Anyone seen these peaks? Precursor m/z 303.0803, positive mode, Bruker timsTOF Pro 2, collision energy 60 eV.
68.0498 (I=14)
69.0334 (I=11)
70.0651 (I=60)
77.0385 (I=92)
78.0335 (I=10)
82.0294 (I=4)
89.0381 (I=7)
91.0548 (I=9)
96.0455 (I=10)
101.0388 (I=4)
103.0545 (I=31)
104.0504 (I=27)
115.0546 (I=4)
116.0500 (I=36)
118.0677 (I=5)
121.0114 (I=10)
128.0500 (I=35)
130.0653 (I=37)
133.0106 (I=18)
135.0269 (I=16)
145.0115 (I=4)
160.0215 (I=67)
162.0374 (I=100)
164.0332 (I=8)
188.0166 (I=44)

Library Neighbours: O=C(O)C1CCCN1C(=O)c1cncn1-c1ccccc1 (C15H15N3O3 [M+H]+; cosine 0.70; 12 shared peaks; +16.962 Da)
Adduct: [M+H]+
Formula: C15H14N2O3S
Rdbe: 10
Groups: carboxylic acid; amide; benzene ring; pyrrolidine
Smiles: O=C(O)C1CCN(C(=O)c2cc(-c3ccccc3)ns2)C1
